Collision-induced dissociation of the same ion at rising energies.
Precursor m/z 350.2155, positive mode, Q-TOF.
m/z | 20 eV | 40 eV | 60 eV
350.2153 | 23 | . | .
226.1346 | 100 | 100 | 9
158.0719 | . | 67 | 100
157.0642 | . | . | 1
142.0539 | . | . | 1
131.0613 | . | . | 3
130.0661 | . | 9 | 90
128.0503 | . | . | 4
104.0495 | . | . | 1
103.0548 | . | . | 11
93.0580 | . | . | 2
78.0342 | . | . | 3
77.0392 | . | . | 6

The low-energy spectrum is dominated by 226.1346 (C14H16N3+), the high-energy spectrum by 158.0719 (C9H8N3+).
Identify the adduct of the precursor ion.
[M+H]+
Candidate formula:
C18H25F2N5
Translate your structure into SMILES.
NCCC(NCc1cn(C2CCCC2)nc1-c1ccccn1)C(F)F
Name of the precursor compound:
(4-amino-1,1-difluorobutan-2-yl)({[1-cyclopentyl-3-(pyridin-2-yl)-1H-pyrazol-4-yl]methyl})amine
